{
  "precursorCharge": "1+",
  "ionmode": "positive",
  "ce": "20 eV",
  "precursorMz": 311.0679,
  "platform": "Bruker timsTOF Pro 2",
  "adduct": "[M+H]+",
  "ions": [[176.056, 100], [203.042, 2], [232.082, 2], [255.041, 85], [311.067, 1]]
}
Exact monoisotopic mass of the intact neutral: 310.0599
Possible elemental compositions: C14H15O6P (0.0 ppm), C14H15FN2OS2 (-1.2 ppm), C11H13F3N2O3S (+2.3 ppm), C8H17F2O8P (-7.4 ppm); 75 CHNOPSFCl formulas within 10 ppm
Candidate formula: C11H13F3N2O3S
Which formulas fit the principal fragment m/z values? 255.041 C8H10F3N2O2S+
Please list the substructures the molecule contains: amide, aniline nitrogen, sulfonamide, benzene ring, trifluoromethyl
Proposed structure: CCC(=O)Nc1cc(C(F)(F)F)ccc1NS(C)(=O)=O
